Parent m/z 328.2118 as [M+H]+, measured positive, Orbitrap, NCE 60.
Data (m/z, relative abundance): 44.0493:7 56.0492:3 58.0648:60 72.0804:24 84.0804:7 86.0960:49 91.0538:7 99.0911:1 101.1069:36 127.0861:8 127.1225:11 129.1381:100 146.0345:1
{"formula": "C18H25N5O", "smiles": "CCN1CCCN(C(=O)Nc2cnn(Cc3ccccc3)c2)CC1"}
